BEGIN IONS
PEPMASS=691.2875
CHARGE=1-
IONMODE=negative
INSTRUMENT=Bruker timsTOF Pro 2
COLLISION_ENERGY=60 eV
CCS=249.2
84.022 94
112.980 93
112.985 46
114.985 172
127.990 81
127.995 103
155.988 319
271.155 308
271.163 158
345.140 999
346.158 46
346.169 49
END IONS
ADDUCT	[2M-H]-
FORMULA	C17H22N4O2S
RDBE	9
SMILES	Cc1ccc(C2(CNC(=O)CSc3n[nH]c(=O)[nH]3)CCC2)cc1C
